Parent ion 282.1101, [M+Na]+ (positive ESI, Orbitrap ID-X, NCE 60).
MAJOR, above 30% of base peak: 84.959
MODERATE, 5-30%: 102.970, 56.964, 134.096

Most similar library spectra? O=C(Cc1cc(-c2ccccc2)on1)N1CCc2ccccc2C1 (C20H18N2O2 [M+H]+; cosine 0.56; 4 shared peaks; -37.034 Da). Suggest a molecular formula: C15H17NO3. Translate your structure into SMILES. Cc1ccc(NC(=O)C2C3CCCC32)cc1C(=O)O.
